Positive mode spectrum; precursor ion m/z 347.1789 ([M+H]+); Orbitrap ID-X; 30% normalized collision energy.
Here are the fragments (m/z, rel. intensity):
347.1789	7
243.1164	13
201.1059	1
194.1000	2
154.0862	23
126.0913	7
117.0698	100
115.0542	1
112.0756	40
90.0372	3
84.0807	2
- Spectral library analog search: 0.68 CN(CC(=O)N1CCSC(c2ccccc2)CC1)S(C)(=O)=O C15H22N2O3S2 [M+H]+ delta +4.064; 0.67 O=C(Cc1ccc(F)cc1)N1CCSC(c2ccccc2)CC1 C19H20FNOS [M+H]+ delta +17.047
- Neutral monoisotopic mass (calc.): 346.1715
- Possible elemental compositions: C19H26N2O2S (+0.4 ppm), C17H28FO4P (+2.0 ppm), C14H21F3N6O (-3.7 ppm); 32 CHNOPSFCl formulas within 5 ppm
- Chemical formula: C19H26N2O2S
- Identify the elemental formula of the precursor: C19H27N2O2S+
- Which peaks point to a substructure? 84.0807 = tetrahydropyridinium (piperidine type)
- Double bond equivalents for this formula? 8
- Which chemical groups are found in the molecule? amide, thioether, benzene ring, piperidine
- Annotated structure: CC(=O)N1CCC(C(=O)N2CCSC(c3ccccc3)CC2)CC1
